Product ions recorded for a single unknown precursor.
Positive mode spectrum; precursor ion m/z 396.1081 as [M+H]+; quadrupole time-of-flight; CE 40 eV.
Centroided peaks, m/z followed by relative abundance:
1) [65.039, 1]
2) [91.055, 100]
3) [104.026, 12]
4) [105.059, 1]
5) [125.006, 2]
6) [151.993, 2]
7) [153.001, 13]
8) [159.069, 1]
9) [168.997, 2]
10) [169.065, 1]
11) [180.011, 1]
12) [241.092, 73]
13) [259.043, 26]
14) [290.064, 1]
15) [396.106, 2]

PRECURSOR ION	C19H20F2NO4S+
FORMULA	C19H19F2NO4S
SMILES	c1(C(=O)N2CC(OCC(F)F)C2)cccc(S(=O)(=O)Cc2ccccc2)c1
